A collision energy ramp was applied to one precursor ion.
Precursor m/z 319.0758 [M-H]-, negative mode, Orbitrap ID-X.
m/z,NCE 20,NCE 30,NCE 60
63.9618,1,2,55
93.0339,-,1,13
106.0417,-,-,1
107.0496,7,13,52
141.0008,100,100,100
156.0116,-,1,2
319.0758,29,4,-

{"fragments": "141.0008 C6H5O2S-; 107.0496 C7H7O-; 93.0339 C6H5O-; 63.9618 O2S-", "formula": "C15H16N2O4S", "smiles": "Cc1ccccc1OCC(=O)NNS(=O)(=O)c1ccccc1", "name": "2-(2-methylphenoxy)-N'-(phenylsulfonyl)acetohydrazide"}
